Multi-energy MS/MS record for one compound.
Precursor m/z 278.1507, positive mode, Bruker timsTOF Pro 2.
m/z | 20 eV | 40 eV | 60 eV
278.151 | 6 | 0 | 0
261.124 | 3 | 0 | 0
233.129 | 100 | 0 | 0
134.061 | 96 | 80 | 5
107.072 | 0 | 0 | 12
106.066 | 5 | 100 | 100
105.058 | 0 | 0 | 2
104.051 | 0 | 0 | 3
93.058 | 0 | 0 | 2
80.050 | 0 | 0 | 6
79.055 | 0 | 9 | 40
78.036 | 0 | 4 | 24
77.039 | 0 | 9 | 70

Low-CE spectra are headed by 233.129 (C13H17N2O2+); high-CE spectra are headed by 106.066 (C7H8N+).
Q: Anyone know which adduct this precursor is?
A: [M+H]+
Q: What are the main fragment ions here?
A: 233.129 C13H17N2O2+; 134.061 C8H8NO+; 106.066 C7H8N+; 78.036 C5H4N+; 77.039 C6H5+
Q: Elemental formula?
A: C14H19N3O3
Q: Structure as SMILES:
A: CCc1cncc(C(=O)N2CC(OC)CC2C(N)=O)c1
